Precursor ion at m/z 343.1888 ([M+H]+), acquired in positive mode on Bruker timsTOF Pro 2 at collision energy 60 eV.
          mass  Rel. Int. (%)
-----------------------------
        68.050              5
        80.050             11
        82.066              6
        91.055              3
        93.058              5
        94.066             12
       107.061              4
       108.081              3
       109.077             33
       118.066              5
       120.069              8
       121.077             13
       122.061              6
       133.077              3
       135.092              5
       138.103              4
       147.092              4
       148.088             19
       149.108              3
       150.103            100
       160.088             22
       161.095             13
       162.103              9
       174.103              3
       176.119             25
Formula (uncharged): C17H22N6O2
What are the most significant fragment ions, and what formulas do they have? 176.119 C10H14N3+; 150.103 C8H12N3+; 109.077 C6H9N2+
In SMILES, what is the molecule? c1(C)noc(C2CC(=O)N(C3CN(c4nc(C)nc(C)c4C)C3)C2)n1
